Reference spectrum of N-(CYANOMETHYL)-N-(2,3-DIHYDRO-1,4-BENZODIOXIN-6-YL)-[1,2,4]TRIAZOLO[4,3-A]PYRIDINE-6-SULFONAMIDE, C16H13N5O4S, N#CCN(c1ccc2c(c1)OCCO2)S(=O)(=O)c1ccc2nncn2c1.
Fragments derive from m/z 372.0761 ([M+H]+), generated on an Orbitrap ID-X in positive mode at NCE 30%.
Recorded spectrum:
**Tall [30-100%]** 184.0174, 190.0735
**Medium [5-30%]** 372.0753, 119.0477
**Short [0-5%]** 332.0570, 151.0375
